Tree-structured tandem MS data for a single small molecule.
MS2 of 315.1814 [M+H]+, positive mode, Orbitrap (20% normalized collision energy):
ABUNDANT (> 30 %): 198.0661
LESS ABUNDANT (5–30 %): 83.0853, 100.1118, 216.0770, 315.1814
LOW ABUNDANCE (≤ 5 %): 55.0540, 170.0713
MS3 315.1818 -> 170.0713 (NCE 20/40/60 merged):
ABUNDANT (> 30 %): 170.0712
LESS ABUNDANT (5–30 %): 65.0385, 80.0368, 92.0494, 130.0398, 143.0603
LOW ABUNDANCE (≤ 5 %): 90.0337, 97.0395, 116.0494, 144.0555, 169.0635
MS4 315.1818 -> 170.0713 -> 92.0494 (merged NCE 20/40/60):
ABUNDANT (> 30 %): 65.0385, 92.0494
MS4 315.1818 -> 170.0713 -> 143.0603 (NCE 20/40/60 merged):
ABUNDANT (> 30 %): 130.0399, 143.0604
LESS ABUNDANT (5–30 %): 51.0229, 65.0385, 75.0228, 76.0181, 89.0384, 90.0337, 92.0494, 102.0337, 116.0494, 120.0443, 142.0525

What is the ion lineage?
C17H23N4O2+ -(C7H15NO2)-> C10H8N3+ -(C4H2N2)-> C6H6N+
C17H23N4O2+ -(C7H15NO2)-> C10H8N3+ -(CHN)-> C9H7N2+
{"formula": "C17H22N4O2", "smiles": "CCC(C)C(CO)NC(=O)c1cccc(Nc2ncccn2)c1"}
